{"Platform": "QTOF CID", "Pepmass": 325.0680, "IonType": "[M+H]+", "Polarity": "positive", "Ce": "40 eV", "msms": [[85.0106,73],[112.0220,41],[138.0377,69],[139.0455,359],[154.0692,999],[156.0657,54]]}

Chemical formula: C14H16N2O3S2
SMILES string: CC(C)c1nc(C(C)NC(=O)c2ccc(C(=O)O)s2)cs1
